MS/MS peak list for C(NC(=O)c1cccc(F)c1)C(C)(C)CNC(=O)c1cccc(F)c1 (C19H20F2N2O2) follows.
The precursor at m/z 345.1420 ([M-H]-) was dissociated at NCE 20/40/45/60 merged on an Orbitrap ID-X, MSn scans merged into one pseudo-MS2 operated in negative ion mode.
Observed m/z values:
- Big peaks (30-100%): 41.9983 [CNO-],345.1418 [C19H19F2N2O2-]
- Mid-size peaks (5-30%): 75.0239 [C6H3-],95.0300 [C6H4F-],138.0356 [C7H5FNO-],192.0828 [C11H11FNO-]
- Small peaks (0-5%): 249.1033
